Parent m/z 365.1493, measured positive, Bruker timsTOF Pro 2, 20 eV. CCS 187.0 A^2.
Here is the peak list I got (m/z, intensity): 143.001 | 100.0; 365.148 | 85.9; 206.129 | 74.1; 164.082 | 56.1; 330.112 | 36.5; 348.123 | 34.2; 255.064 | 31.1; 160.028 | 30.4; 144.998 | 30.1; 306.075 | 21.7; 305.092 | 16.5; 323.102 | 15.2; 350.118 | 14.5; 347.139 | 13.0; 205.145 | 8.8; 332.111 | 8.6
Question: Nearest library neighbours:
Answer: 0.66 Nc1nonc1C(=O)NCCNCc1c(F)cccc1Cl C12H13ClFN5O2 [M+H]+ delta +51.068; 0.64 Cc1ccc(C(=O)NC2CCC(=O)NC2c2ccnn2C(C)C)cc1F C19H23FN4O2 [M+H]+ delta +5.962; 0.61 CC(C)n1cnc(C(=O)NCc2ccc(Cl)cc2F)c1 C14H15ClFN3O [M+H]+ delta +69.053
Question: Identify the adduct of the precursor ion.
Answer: [M+H]+
Question: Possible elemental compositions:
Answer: C16H21ClN6O2 (+1.6 ppm), C15H25ClF4O3 (-2.2 ppm), C16H23ClF6 (+7.6 ppm); 92 CHNOPSFCl formulas within 10 ppm
Question: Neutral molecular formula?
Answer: C16H21ClN6O2
Question: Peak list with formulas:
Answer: 206.129 C11H16N3O+; 164.082 C8H10N3O+; 143.001 C5H4ClN2O+
Question: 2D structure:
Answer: CC(C)n1nccc1C1NC(=O)CCC1NC(=O)c1nn(C)cc1Cl
